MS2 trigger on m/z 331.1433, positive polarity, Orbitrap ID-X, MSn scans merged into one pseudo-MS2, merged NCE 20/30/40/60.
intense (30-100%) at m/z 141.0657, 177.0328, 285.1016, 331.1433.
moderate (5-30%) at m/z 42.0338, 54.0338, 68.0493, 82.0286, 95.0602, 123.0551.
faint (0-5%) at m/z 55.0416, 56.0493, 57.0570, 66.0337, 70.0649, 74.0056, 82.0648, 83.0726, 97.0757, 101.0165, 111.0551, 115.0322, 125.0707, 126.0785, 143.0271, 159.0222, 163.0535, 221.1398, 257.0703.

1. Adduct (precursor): [M+H]+
2. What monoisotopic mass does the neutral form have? 330.1362
3. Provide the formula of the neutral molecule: C13H22N4O4S
4. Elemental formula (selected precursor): C13H23N4O4S+
5. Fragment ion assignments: 285.1016 C11H17N4O3S+; 177.0328 C5H9N2O3S+; 141.0657 C6H9N2O2+
6. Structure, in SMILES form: c1(C)nc(S(=O)(=O)N2CCCN(C(=O)OCC)CC2)cn1C
